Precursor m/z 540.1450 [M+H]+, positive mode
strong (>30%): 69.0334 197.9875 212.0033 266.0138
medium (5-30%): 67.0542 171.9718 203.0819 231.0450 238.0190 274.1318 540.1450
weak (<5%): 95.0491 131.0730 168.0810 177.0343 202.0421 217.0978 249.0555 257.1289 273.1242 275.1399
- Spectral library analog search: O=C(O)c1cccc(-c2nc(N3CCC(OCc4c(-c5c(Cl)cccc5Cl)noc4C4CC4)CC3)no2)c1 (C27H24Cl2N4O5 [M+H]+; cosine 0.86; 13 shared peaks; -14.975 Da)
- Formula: C28H27Cl2N3O4
- Key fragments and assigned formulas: 266.0138 C13H10Cl2NO+; 212.0033 C10H8Cl2N+; 203.0819 C11H11N2O2+; 197.9875 C9H6Cl2N+; 69.0334 C4H5O+
- Report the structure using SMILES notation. Cn1cc(C(=O)O)c2ccc(N3CCC(OCc4c(-c5c(Cl)cccc5Cl)noc4C4CC4)CC3)cc21
- MS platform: Orbitrap ID-X
- Which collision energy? merged NCE 20/45/60
